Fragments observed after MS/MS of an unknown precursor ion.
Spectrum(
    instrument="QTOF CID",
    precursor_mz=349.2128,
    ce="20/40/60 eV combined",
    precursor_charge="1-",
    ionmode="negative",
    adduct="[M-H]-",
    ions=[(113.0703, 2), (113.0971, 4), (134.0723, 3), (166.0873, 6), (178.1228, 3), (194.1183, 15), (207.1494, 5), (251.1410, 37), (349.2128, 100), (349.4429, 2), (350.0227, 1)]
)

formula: C19H30N2O4
smiles: O=C(O)C1CC12CCN(C(=O)C1CCCN1C(=O)CC(C)(C)C)CC2
